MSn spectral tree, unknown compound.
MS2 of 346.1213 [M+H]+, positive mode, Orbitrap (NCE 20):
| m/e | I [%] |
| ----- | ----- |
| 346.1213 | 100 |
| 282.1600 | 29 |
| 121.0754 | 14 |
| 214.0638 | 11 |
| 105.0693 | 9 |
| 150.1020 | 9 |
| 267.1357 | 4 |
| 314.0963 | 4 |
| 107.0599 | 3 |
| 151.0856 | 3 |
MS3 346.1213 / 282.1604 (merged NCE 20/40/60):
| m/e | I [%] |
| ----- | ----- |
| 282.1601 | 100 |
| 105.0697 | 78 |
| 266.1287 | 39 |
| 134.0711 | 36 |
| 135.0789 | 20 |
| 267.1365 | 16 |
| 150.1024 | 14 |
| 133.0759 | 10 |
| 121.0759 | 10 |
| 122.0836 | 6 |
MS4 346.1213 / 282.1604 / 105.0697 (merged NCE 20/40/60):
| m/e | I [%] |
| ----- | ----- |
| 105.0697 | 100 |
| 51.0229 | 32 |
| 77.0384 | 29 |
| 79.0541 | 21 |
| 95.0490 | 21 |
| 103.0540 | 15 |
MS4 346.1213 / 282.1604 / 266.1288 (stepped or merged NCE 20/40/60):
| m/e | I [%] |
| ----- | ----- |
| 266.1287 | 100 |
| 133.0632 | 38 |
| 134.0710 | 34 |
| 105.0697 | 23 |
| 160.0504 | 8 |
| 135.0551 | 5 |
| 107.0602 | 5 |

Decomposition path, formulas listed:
C17H20N3O3S+, minus O2S gives C17H20N3O+, minus C9H11N3O gives C8H9+
C17H20N3O3S+, minus O2S gives C17H20N3O+, minus CH4 gives C16H16N3O+
Question: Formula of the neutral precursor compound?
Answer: C17H19N3O3S
Question: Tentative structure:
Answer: CC(C(=O)Nc1ccc2c(c1)N(C)S(=O)(=O)N2C)c1ccccc1
